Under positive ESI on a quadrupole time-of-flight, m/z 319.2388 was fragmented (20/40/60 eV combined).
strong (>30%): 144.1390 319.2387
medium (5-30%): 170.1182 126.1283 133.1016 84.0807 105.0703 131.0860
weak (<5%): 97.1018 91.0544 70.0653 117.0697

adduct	[M+H]+
formula	C19H30N2O2
groups	alcohol; urea; benzene ring; piperidine
smiles	CCC1(CO)CCN(C(=O)NCCc2c(C)cccc2C)CC1
